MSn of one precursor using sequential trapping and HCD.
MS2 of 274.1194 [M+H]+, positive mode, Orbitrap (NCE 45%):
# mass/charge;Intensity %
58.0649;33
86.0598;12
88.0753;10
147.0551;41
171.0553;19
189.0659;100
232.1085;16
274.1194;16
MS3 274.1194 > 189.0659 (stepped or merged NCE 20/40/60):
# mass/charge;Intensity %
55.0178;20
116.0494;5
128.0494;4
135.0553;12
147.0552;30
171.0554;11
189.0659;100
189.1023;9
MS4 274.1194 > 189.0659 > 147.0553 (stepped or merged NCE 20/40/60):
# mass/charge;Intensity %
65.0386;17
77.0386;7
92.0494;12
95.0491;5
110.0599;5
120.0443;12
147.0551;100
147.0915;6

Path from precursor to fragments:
C14H16N3O3+ -(C4H7NO)-> C10H9N2O2+ -(C2H2O)-> C8H7N2O+
FORMULA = C14H15N3O3
SMILES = CC1C(=O)N(c2ccc3c(c2)NC(=O)CC3)C(=O)N1C
